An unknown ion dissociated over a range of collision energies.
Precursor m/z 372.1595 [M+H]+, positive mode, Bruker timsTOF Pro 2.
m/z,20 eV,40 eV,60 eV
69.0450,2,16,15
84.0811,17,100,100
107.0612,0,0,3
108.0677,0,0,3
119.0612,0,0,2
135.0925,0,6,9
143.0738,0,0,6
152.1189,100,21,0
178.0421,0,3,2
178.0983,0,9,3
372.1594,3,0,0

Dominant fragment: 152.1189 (C8H14N3+) at low energy, 84.0811 (C5H10N+) at high energy.
Dominant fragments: 152.1189 C8H14N3+; 84.0811 C5H10N+; 69.0450 C3H5N2+. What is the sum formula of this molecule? C19H22ClN5O. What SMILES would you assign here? O=C(NCCc1c[nH]c2ccc(Cl)cc12)N1CCCCC1c1ncc[nH]1.
